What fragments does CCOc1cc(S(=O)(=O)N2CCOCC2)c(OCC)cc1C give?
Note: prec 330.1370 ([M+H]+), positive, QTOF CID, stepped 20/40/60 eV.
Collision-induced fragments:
151.0760 999 C9H11O2+
179.1073 640 C11H15O2+
199.0430 550 C9H11O3S+
139.0394 342
243.0693 291 C11H15O4S+
330.1373 266 C15H24NO5S+
136.0524 262
91.0544 239
195.1020 213
171.0114 211
123.0446 205
111.0446 190
77.0384 170 C6H5+
105.0701 164 C8H9+
133.0652 151 C9H9O+
79.0544 144
CCS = 173.0
